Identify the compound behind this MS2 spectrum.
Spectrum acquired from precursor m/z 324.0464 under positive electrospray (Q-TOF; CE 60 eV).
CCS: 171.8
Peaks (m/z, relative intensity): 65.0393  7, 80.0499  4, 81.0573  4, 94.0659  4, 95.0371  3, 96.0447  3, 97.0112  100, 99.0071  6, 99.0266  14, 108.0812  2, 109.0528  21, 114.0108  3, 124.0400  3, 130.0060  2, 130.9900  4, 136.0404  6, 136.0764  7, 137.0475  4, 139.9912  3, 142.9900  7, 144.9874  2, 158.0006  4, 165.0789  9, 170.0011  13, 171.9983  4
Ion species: [M+H]+. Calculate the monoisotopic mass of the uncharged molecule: 323.0383. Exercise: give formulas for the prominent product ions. 170.0011 C7H5ClNO2+, 165.0789 C9H11NO2+, 142.9900 C6H4ClO2+, 137.0475 C7H7NO2+, 136.0764 C8H10NO+, 136.0404 C7H6NO2+, 99.0266 C5H7S+, 97.0112 C5H5S+. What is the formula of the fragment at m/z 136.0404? C7H6NO2+. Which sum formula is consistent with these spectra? C15H14ClNO3S. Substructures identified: amide; benzene ring; thiophene; aryl chloride. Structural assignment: O=C(Cc1cccs1)Nc1cc2c(cc1Cl)OCCCO2. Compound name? N-(8-chloro-3,4-dihydro-2H-1,5-benzodioxepin-7-yl)-2-(thiophen-2-yl)acetamide.
